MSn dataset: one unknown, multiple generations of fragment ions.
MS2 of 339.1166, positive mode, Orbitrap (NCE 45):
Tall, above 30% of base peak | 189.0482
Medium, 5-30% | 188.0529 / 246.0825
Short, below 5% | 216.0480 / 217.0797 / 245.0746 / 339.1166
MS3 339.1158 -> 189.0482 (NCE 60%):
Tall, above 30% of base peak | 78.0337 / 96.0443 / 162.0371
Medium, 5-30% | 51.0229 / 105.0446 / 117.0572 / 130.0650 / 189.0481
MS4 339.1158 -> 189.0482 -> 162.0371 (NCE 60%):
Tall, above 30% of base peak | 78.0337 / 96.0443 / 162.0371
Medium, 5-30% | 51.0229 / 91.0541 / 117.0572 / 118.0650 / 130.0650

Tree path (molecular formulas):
C19H19N2O2S+ -(C9H10O2)-> C10H9N2S+ -(CHN)-> C9H8NS+
ADDUCT: [M+H]+
FORMULA: C19H18N2O2S
SMILES: CC(Oc1ccccc1)C(=O)NCc1ccnc(-c2ccsc2)c1
